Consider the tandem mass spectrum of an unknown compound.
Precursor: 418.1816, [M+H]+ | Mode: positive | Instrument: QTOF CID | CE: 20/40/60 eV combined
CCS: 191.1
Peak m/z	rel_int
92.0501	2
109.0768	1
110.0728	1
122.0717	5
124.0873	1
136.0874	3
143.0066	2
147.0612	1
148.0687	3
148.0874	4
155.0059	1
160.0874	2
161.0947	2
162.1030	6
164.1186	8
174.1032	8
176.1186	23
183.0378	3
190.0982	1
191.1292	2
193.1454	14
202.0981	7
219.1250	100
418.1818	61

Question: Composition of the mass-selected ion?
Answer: C21H26ClFN5O+
Question: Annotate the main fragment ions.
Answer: 202.0981 C11H12N3O+, 183.0378 C10H9ClF+, 176.1186 C10H14N3+, 164.1186 C9H14N3+, 162.1030 C9H12N3+, 148.0874 C8H10N3+, 136.0874 C7H10N3+, 122.0717 C6H8N3+
Question: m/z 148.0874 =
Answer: C8H10N3+
Question: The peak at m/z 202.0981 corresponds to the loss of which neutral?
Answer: C10H14ClFN2
Question: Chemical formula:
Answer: C21H25ClFN5O
Question: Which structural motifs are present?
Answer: urea, benzene ring, piperidine, aryl fluoride, aryl chloride
Question: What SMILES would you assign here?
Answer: C(NC(=O)N1CCCC(c2n[nH]c(C3CC3)n2)C1)C1(c2ccc(F)cc2Cl)CC1
